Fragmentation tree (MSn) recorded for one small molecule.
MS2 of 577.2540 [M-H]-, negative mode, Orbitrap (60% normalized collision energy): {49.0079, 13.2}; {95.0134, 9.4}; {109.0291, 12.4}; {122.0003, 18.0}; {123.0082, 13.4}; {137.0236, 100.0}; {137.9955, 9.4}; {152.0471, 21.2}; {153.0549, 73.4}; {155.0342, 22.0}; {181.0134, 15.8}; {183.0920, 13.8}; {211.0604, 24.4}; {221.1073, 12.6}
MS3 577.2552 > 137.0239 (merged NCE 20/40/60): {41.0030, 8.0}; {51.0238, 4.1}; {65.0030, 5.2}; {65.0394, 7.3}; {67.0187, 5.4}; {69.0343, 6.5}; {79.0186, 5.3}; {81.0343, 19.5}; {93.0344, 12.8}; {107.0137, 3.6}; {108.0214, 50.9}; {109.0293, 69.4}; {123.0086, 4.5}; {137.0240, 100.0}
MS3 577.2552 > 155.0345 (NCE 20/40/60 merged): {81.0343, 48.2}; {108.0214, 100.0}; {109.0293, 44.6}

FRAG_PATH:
C32H37N2O8- -(C25H32N2O5)-> C7H5O3-
C32H37N2O8- -(C25H30N2O4)-> C7H7O4-
1. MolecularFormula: C32H38N2O8
2. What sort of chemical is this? Alkaloids and derivatives / Yohimbine alkaloids
3. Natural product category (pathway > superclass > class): Alkaloids / Tryptophan alkaloids / Yohimbine-like alkaloids
4. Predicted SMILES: C(=O)(OC1CC2CN3CCc4c([nH]c5ccccc45)C3CC2C(C(=O)OC)C1OC)c1cc(OC)c(OC)c(OC)c1
5. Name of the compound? Deserpidine
6. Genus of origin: Rauvolfia
